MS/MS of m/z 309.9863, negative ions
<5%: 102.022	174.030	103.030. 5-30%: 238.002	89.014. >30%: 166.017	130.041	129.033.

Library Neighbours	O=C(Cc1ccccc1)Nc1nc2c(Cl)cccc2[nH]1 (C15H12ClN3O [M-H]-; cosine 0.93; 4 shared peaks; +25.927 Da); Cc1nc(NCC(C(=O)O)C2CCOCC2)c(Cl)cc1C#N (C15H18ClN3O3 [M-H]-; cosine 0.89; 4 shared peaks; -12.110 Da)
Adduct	[M-H]-
Candidate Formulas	C13H5N5OS2 (+0.1 ppm), C11H6ClN3O6 (-3.0 ppm), C9H11Cl2F4NS (+3.3 ppm), C10H6FN5O2S2 (-3.6 ppm); 32 CHNOPSFCl formulas within 5 ppm
Formula	C11H6ClN3O6
Groups	carboxylic acid; amide; nitrile; benzene ring; aryl chloride
Smiles	N#Cc1cc(NC(=O)C(=O)O)c(Cl)c(NC(=O)C(=O)O)c1
Name	Lodoxamide
Instrument	Orbitrap ID-X, MSn scans merged into one pseudo-MS2
Collision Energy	merged NCE 15/20/40/60
